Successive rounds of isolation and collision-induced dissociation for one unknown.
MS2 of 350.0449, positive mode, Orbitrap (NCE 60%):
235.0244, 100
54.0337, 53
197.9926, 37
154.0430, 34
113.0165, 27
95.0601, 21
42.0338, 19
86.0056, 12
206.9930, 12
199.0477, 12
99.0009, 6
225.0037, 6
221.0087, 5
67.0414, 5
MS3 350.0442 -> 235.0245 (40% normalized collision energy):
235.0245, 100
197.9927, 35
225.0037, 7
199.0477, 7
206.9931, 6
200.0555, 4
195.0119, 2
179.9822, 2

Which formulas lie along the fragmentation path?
C12H12ClF3N5S+ -(C3H5N3S)-> C9H7ClF3N2+
What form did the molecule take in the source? [M+H]+
Deduce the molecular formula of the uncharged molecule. C12H11ClF3N5S
Which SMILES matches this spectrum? Cc1nnc(N2CC(Nc3ncc(C(F)(F)F)cc3Cl)C2)s1
